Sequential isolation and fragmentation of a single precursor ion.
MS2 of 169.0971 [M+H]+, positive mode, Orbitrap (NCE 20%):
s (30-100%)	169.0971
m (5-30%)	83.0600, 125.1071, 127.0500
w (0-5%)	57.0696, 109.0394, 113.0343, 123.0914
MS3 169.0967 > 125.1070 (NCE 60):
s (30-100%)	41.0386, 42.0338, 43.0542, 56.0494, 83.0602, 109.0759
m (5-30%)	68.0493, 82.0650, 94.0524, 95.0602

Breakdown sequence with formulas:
C8H13N2O2+ -(CO2)-> C7H13N2+
Formula: C8H12N2O2. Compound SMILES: CC(C)c1c(C(=O)O)cnn1C.
